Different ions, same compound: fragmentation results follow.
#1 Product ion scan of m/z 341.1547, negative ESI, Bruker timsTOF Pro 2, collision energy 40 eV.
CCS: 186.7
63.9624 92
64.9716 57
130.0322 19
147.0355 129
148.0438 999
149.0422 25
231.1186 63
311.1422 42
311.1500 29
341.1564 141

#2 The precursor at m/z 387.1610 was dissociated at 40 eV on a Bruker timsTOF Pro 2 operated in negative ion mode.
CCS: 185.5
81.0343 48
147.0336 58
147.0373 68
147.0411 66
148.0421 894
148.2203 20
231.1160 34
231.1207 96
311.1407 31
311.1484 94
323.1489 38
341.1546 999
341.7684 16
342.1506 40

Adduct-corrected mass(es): 342.1620 from 341.1547 as [M-H]-, 342.1628 from 387.1610 as [M+HCOO]-.
{"formula": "C16H26N2O4S", "fragments": "from the [M+HCOO]- precursor, 341.1546 C16H25N2O4S-; 231.1160 C10H19N2O2S-; 148.0421 C5H10NO2S-; 147.0373 C5H9NO2S-; 81.0343 C5H5O-", "smiles": "O=S(=O)(NC1CCCC1)C1CCCN(Cc2ccc(CO)o2)C1"}
